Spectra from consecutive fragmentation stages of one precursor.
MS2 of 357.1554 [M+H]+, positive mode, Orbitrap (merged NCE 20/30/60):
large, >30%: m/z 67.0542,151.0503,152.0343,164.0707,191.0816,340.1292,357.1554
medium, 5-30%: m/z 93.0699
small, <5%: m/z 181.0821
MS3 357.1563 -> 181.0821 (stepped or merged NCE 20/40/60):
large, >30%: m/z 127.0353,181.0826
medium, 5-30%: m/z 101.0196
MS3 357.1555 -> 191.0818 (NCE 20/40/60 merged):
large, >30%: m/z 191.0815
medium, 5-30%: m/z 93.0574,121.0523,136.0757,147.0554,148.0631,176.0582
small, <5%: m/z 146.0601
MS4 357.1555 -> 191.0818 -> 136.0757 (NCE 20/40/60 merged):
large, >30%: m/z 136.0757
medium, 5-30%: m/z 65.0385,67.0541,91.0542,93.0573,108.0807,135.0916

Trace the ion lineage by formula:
C18H21N4O4+ -(C8H10N2O2)-> C10H11N2O2+ -(C2HNO)-> C8H10NO+
- Elemental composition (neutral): C18H20N4O4
- Inferred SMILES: CC(C)c1cc(C(=O)N2CC3CC2C3c2ocnc2C(N)=O)cc(=O)[nH]1
